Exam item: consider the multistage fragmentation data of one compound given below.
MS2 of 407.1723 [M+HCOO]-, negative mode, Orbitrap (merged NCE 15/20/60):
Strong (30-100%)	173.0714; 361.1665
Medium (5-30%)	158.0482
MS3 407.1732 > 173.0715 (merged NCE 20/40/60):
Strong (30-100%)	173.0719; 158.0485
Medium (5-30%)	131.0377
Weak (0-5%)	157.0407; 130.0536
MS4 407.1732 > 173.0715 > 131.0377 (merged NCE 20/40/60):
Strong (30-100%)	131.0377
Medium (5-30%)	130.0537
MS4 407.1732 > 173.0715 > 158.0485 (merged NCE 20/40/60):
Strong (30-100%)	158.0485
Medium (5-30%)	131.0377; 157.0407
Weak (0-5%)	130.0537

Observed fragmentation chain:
C22H23N4O4- -(C12H14N2O3)-> C10H9N2O- -(C2H4N)-> C8H5NO-
C22H23N4O4- -(C12H14N2O3)-> C10H9N2O- -(CH3)-> C9H6N2O-
{"formula": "C21H22N4O2", "smiles": "Cn1c(=O)ccc2ccc(NC(=O)NCCN3CCc4ccccc43)cc21"}
